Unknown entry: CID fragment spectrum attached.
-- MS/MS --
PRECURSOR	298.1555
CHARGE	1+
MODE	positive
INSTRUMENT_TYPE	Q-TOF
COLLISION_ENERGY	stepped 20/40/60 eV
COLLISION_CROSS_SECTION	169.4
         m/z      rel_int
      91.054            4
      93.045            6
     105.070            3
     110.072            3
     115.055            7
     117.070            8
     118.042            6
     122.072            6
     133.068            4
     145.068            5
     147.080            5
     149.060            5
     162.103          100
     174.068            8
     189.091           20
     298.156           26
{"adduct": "[M+H]+", "formula": "C17H19N3O2", "groups": "aniline nitrogen, benzene ring, pyrrolidine, pyrimidine", "smiles": "c1cc(C2CCCN2c2nccc(C)n2)cc2c1OCCO2", "name": "2-[2-(2,3-dihydro-1,4-benzodioxin-6-yl)pyrrolidin-1-yl]-4-methylpyrimidine"}
